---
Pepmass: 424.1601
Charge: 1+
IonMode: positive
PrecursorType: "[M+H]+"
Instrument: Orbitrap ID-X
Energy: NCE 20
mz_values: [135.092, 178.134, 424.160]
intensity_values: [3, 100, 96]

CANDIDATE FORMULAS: C22H22FN5OS (-0.2 ppm), C20H25NO9 (-0.3 ppm), C10H25F3N9O2PS (-3.2 ppm); 83 CHNOPSFCl formulas within 5 ppm
FORMULA: C22H22FN5OS
PRECURSOR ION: C22H23FN5OS+
FRAGMENTS: 178.134 C10H16N3+, 135.092 C8H11N2+
GROUPS: tertiary amine, benzene ring, piperidine, thiophene, pyrazole, pyrimidine, aryl fluoride
SMILES: Cc1[nH]ncc1C1CCN(Cc2nc3cc(-c4ccc(F)cc4)sc3c(=O)[nH]2)CC1
